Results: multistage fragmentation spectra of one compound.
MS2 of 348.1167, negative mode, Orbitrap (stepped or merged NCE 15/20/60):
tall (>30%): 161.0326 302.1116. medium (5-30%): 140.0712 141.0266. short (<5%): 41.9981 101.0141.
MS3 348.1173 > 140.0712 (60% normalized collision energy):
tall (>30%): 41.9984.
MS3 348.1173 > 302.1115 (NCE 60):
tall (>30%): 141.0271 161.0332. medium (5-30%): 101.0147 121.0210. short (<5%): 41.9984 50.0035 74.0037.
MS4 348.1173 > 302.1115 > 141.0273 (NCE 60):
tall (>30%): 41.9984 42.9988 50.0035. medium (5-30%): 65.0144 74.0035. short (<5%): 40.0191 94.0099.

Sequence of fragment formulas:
C14H17F3N3O4- -(C7H7F3N2O2)-> C7H10NO2-
C14H17F3N3O4- -(CH2O2)-> C13H15F3N3O2- -(C7H12FNO2)-> C6H3F2N2-
Question: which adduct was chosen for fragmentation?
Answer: [M+HCOO]-
Question: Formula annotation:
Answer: C13H16F3N3O2
Question: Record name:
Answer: 3-[1-(hydroxymethyl)cyclopentyl]-1-[6-(trifluoromethyl)pyridin-3-yl]urea
Question: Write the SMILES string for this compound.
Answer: O=C(Nc1ccc(C(F)(F)F)nc1)NC1(CO)CCCC1
